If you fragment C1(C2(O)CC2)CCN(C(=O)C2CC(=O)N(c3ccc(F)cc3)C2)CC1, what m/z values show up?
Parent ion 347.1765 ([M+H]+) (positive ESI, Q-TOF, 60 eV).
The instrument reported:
strong (>30%): 124.0562 [C7H7FN+]
medium (5-30%): 142.1232 [C8H16NO+] 124.1126 [C8H14N+] 97.0448 [C6H6F+] 96.0372 [C6H5F+] 95.0294 [C6H4F+] 77.0387 [C6H5+]
weak (<5%): 122.0406 [C7H5FN+] 82.0654 [C5H8N+] 75.0230 [C6H3+]
